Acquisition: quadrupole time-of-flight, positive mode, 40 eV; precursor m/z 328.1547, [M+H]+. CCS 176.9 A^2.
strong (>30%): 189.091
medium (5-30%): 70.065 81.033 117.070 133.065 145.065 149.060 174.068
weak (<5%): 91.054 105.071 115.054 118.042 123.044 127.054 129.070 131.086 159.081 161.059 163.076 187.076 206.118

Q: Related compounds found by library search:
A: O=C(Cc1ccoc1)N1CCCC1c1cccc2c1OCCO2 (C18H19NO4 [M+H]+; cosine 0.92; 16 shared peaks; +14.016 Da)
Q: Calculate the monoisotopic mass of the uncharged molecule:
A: 327.1471
Q: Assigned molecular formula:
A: C19H21NO4
Q: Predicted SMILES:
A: N1(C(=O)CCc2ccco2)CCCC1c1ccc2c(c1)OCCO2
